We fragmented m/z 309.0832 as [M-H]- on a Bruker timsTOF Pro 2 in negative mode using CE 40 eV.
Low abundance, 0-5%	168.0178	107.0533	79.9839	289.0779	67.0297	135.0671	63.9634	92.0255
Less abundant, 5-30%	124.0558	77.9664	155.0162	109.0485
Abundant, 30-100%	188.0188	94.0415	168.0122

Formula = C13H15FN4O2S
Smiles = Cc1ccc(F)c(S(=O)(=O)NCCNc2ncccn2)c1
